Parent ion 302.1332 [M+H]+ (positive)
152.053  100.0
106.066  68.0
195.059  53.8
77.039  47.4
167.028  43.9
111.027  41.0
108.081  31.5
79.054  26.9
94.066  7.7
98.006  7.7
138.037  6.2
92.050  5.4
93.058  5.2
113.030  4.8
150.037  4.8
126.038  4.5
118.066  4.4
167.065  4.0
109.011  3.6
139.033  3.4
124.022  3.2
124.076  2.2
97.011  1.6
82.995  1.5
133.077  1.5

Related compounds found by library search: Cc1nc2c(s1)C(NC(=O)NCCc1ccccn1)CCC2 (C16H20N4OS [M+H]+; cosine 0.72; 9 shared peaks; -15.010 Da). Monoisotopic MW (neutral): 301.1249. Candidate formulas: C16H19N3OS (+3.5 ppm), C10H21F2N3O3S (-4.1 ppm), C8H23N5O3S2 (+5.6 ppm), C11H25FNO3PS (-5.8 ppm), C10H19ClF3N5 (-7.3 ppm); 31 CHNOPSFCl formulas within 10 ppm. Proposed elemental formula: C16H19N3OS. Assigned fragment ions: 195.059 C9H11N2OS+, 167.028 C7H7N2OS+, 152.053 C8H10NS+, 106.066 C7H8N+, 77.039 C6H5+. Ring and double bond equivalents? 9. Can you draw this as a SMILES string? Cc1nc2c(s1)C(NC(=O)c1cc(C)c(C)cn1)CCC2. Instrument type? Bruker timsTOF Pro 2. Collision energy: 60 eV. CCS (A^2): 176.0.
